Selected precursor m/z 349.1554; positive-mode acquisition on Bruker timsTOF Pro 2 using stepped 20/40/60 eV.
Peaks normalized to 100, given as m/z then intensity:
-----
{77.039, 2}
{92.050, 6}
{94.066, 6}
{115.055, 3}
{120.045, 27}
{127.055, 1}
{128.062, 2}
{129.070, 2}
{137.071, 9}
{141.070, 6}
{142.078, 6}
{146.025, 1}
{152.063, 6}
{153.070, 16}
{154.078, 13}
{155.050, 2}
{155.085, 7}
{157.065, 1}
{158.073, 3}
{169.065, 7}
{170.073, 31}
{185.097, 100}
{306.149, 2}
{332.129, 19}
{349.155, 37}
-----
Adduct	[M+H]+
Precursor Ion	C21H21N2O3+
Formula	C21H20N2O3
Smiles	COc1ccc2cc(C(C)C(=O)Nc3ccc(C(N)=O)cc3)ccc2c1
